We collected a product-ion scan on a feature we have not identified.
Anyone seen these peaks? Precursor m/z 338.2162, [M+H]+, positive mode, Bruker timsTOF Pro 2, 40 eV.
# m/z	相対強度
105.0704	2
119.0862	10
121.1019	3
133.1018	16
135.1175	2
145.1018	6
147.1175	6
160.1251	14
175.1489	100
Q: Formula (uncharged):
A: C19H31NO2S
Q: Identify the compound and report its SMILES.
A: Cc1cc(C(C)(C)C)cc(C)c1CN1CCS(=O)(=O)CCC1C
